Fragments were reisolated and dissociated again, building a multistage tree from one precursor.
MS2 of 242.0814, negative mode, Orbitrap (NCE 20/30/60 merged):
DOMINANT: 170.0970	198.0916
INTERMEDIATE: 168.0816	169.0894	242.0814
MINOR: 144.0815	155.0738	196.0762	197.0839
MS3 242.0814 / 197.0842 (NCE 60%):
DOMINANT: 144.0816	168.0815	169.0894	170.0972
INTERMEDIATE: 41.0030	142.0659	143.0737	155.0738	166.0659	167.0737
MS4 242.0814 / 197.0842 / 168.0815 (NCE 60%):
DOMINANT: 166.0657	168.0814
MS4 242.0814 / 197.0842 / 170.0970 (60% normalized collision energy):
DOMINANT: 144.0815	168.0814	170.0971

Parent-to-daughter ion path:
C14H12NO3-, minus CHO2 gives C13H11NO-, minus CHO gives C12H10N-
The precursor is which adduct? [M-H]-. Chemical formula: C14H13NO3. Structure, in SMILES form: Cc1ccc(-n2cc(C(=O)O)ccc2=O)cc1C.
